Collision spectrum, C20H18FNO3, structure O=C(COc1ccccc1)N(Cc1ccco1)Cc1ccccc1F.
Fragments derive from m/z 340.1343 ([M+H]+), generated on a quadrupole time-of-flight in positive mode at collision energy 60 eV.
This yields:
S over 30% at m/z 81.0339.
M 5 to 30% at m/z 109.0452; 77.0389.
W up to 5% at m/z 83.0294.
Ion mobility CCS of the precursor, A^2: 178.1
